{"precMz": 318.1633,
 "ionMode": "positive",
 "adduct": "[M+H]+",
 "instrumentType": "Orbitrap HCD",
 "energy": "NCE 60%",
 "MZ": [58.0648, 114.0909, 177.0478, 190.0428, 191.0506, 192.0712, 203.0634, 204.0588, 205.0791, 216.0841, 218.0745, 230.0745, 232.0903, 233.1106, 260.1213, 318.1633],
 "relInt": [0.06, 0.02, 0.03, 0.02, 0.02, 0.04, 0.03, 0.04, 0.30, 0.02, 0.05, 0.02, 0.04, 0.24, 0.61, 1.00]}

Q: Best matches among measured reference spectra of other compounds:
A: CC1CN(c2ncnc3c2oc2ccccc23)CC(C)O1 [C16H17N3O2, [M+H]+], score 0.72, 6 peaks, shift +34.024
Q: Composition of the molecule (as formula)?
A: C17H23N3OS
Q: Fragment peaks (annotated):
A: 260.1213 C14H18N3S+; 232.0903 C12H14N3S+; 218.0745 C11H12N3S+; 205.0791 C11H13N2S+; 204.0588 C10H10N3S+; 203.0634 C11H11N2S+; 192.0712 C10H12N2S+; 58.0648 C3H8N+
Q: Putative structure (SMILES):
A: CC1CN(c2ncnc3sc4c(c23)CCCCC4)CC(C)O1
